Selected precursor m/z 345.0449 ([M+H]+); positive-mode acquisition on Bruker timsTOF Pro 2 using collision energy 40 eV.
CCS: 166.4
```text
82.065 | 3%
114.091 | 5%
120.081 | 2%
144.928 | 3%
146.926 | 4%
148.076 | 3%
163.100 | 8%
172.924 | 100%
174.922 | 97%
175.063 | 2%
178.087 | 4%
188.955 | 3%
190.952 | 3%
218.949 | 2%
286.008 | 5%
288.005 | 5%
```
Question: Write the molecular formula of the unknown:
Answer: C13H17BrN2O4
Question: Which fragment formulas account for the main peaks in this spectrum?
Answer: 286.008 C11H13BrNO3+; 178.087 C10H12NO2+; 172.924 C5H2BrO2+; 163.100 C10H13NO+; 114.091 C6H12NO+
Question: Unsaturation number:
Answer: 6
Question: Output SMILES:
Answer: CNC(=O)C1(COC)CCCN1C(=O)c1coc(Br)c1
